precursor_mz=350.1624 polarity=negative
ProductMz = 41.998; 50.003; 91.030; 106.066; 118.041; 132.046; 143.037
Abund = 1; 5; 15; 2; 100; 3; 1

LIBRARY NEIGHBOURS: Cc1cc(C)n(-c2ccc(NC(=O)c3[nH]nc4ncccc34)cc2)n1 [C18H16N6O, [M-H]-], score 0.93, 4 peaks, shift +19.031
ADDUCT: [M-H]-
CANDIDATE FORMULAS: C19H21N5O2 (+0.4 ppm), C12H26F4N3O2P (-0.6 ppm), C19H29NOS2 (+1.8 ppm), C11H25N7O4S (+2.3 ppm), C14H21F4N5O (+4.1 ppm); 21 CHNOPSFCl formulas within 5 ppm
FORMULA: C19H21N5O2
SMILES: Cc1cc(C(=O)NCC(C)C)ccc1NC(=O)c1ccc2[nH]ncc2n1
INSTRUMENT: Orbitrap ID-X
COLLISION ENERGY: 60% (normalized)
